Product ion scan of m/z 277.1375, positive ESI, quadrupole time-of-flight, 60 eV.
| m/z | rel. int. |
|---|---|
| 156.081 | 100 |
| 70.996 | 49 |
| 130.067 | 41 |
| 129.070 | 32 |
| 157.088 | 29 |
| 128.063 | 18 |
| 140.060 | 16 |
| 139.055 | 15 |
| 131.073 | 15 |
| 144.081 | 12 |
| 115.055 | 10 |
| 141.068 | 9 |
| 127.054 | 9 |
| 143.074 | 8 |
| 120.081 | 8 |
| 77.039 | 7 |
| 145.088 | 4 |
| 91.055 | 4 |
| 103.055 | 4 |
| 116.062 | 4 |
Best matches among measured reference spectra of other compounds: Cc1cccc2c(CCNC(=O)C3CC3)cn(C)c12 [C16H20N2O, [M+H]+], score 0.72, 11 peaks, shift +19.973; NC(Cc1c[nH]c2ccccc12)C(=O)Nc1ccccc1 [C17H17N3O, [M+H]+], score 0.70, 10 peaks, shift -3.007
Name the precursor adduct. [M+H]+
Identify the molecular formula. C15H20N2OS
What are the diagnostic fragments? 91.055 = benzyl/tropylium, 77.039 = phenyl
What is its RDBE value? 7
Which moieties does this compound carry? alcohol, aniline nitrogen, benzene ring, thiazole
Resolved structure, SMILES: Cc1ccc(CO)cc1NCc1csc(C(C)C)n1
